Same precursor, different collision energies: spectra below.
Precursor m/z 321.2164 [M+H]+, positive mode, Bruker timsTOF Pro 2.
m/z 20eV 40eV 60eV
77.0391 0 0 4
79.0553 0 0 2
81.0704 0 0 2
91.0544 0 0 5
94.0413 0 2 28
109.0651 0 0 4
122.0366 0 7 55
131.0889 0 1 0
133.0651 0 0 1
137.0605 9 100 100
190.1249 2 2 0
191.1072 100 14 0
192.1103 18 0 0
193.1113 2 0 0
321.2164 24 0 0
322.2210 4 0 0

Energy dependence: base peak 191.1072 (C12H15O2+) at low CE -> 137.0605 (C8H9O2+) at high CE.
- What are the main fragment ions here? 191.1072 C12H15O2+; 137.0605 C8H9O2+; 122.0366 C7H6O2+; 94.0413 C6H6O+
- What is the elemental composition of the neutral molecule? C18H28N2O3
- Inferred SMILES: COc1ccc(CNCC2CN(C)CCO2)cc1OCC1CC1
